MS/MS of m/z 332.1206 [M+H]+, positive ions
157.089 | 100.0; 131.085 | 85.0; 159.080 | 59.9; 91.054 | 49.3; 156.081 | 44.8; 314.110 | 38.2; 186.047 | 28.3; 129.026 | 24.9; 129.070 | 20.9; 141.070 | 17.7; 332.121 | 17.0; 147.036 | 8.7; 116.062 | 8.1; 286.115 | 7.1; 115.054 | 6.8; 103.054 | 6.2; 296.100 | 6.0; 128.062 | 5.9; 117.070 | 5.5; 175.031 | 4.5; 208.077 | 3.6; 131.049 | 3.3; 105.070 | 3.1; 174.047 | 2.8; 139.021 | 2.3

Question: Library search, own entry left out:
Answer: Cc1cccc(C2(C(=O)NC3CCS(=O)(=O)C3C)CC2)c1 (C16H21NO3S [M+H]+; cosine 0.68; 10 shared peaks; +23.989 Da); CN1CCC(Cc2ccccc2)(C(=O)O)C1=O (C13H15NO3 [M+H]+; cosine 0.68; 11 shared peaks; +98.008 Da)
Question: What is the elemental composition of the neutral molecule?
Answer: C17H15F2N3O2
Question: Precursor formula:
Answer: C17H16F2N3O2+
Question: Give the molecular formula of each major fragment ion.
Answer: 314.110 C17H14F2N3O+; 186.047 C7H6F2N3O+; 159.080 C11H11O+; 157.089 C11H11N+; 156.081 C11H10N+; 131.085 C10H11+; 129.026 C5H3F2N2+; 91.054 C7H7+
Question: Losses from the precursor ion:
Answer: H2O (water) to 314.110
Question: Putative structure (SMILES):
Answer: O=C(c1cc(C(F)F)ncn1)N1CCC2(C1)OCc1ccccc12
Question: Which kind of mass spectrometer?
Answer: Orbitrap ID-X
Question: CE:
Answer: NCE 20/30/60 merged
